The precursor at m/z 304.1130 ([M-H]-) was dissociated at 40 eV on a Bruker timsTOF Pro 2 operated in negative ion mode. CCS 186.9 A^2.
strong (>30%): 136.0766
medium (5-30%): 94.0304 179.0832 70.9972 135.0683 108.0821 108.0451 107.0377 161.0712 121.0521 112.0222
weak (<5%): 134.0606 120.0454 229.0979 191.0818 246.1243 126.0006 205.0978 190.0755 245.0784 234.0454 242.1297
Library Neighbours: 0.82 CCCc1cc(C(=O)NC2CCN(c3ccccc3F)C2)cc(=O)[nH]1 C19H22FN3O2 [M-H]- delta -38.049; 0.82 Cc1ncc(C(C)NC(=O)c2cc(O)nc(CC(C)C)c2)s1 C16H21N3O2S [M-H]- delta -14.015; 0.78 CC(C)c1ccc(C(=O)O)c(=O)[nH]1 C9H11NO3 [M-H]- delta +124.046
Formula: C15H19N3O2S
Fragments: 179.0832 C9H11N2O2-; 136.0766 C8H10NO-; 135.0683 C8H9NO-; 108.0821 C7H10N-; 94.0304 C5H4NO-
Name: N-[(2,4-dimethyl-1,3-thiazol-5-yl)methyl]-2-hydroxy-6-(propan-2-yl)pyridine-4-carboxamide
Smiles: Cc1nc(C)c(CNC(=O)c2cc(O)nc(C(C)C)c2)s1
